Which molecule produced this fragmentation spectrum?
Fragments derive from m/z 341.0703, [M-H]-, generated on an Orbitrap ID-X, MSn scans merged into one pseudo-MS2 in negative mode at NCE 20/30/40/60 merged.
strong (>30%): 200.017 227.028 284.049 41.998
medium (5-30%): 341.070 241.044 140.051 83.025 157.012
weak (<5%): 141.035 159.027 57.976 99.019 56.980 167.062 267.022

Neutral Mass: 342.0787
Formula: C16H14N4O3S
Smiles: CNC(=O)NC(=O)Cn1cnc2sc(-c3ccccc3)cc2c1=O
